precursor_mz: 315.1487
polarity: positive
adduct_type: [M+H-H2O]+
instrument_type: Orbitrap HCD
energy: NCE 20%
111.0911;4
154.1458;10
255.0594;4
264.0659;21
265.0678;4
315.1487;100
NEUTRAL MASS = 332.1518
PRECURSOR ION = C13H23N4O3S+
FRAGMENTS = 154.1458 C9H18N2+; 111.0911 C6H11N2+
FORMULA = C13H24N4O4S
SMILES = Cc1onc(N)c1S(=O)(=O)N1CCN(CC(C)(C)O)C(C)C1
